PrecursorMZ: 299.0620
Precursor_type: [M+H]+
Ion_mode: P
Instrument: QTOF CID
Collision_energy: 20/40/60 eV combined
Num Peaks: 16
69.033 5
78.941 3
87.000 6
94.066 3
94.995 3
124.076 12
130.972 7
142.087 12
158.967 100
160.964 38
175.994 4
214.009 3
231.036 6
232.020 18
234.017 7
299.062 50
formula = C13H15ClN2O2S
smiles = C1CC1C(=O)NC1CN(C(=O)c2scc(C)c2Cl)C1
